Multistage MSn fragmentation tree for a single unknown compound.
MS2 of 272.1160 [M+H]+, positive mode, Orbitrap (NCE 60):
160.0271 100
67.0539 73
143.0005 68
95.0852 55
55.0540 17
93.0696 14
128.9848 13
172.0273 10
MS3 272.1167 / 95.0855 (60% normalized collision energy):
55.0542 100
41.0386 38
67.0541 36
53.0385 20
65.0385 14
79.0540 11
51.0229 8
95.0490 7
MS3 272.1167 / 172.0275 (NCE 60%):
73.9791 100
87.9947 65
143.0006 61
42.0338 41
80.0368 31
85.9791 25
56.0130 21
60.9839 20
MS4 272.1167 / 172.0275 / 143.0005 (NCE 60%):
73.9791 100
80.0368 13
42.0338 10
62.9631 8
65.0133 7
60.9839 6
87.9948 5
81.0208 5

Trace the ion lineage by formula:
C12H19ClN3O2+, minus C5H8ClN3O2 gives C7H11+
C12H19ClN3O2+, minus C6H12O gives C6H7ClN3O+, minus CH3N gives C5H4ClN2O+
1. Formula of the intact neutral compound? C12H18ClN3O2
2. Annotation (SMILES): c1(NCC2(O)CCCCC2)nc(OC)ncc1Cl
